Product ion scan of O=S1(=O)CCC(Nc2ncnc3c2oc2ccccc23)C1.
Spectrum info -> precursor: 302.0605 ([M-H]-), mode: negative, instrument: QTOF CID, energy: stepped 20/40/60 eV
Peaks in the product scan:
MAJOR (>30%) | 184.052 [C10H6N3O-] 302.061 [C14H12N3O3S-]
MODERATE (5-30%) | 78.985 [CH3O2S-] 183.057 [C11H7N2O-] 210.068 [C12H8N3O-] 238.099 [C14H12N3O-]
MINOR (<5%) | 63.961 [O2S-] 118.029
Ion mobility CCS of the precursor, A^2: 170.5
